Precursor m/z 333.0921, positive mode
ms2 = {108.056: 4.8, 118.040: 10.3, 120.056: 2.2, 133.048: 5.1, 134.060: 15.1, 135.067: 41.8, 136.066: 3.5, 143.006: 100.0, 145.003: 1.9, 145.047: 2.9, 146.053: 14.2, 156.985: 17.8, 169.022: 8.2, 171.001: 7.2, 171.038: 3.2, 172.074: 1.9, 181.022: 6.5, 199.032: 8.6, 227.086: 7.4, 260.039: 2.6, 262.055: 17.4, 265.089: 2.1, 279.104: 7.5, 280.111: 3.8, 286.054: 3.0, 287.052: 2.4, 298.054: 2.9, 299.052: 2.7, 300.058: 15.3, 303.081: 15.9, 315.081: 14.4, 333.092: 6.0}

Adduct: [M+H]+
Neutral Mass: 332.0840
Candidate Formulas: C16H14ClFN4O (+2.4 ppm), C11H19F2O7P (+3.5 ppm), C12H22ClFO5S (-3.7 ppm), C11H14ClF5N4 (+6.3 ppm), C19H10F2N4 (-7.6 ppm); 88 CHNOPSFCl formulas within 10 ppm
Formula: C16H14ClFN4O
Fragments: 315.081 C16H13ClFN4+; 303.081 C15H13ClFN4+; 300.058 C15H10ClFN4+; 156.985 C7H3ClFO+; 146.053 C10H7F+; 143.006 C7H5ClF+; 135.067 C6H7N4+; 118.040 C6H4N3+
Groups: benzene ring; pyrimidine; aryl fluoride; aryl chloride
Smiles: Fc1cc(C2OCCC2Nc2ncnc3[nH]ccc23)ccc1Cl
Instrument: Bruker timsTOF Pro 2
Collision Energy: 40 eV
Ccs: 176.5
